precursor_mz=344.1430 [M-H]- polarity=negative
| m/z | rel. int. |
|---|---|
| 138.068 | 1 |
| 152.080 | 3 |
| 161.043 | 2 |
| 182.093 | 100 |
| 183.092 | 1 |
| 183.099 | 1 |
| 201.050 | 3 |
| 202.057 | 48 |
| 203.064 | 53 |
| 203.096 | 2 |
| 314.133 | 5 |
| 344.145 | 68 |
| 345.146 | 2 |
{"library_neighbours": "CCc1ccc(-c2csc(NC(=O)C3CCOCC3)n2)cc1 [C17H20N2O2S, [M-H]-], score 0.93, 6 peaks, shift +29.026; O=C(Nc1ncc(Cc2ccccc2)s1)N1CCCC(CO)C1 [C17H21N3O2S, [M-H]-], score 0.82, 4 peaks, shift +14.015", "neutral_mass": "345.1511", "candidate_formulas": "C12H26Cl2FN5O (+1.3 ppm), C18H23N3O2S (-2.4 ppm), C10H24FN5O5S (+6.0 ppm); 60 CHNOPSFCl formulas within 10 ppm", "formula": "C18H23N3O2S", "neutral_losses": "CH2O (formaldehyde) to 314.133", "smiles": "CCc1ccc(-c2csc(NC(=O)C3COCCN3CC)n2)cc1", "instrument": "Bruker timsTOF Pro 2", "collision_energy": "40 eV", "ccs": "194.0"}
